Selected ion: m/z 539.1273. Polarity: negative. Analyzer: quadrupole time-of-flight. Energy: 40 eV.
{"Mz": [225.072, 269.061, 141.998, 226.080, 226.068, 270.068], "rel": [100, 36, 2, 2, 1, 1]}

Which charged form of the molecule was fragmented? [2M-H]-. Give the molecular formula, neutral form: C11H14N2O4S. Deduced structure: O=C(O)C1CCCN(S(=O)(=O)c2cccnc2)C1. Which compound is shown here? 1-(pyridine-3-sulfonyl)piperidine-3-carboxylic acid.
